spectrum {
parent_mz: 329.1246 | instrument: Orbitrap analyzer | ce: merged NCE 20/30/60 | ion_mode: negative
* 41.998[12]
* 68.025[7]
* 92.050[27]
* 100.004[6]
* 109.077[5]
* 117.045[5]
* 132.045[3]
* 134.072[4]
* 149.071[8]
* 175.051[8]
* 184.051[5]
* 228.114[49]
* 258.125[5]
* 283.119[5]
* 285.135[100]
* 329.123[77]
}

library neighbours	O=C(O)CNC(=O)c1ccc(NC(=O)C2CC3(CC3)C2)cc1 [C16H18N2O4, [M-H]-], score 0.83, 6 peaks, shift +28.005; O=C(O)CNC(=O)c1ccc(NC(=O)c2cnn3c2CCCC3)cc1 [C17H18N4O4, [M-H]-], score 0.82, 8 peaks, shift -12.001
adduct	[M-H]-
neutral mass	330.1328
formula	C16H18N4O4
neutral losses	CO2 (carbon dioxide) to 285.135
diagnostic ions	41.998 = cyanate
smiles	Cc1nn(C)c(C)c1C(=O)Nc1ccc(C(=O)NCC(=O)O)cc1
